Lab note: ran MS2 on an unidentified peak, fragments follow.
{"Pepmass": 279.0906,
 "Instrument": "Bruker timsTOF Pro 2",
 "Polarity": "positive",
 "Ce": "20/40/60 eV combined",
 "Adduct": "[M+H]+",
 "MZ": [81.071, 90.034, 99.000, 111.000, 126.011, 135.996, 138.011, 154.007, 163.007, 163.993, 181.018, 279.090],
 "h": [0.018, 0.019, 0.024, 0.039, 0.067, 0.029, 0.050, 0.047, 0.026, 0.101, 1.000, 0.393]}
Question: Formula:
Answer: C14H15ClN2O2
Question: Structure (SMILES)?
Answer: O=c1c2cc(Cl)ccc2ncn1CC1(O)CCCC1
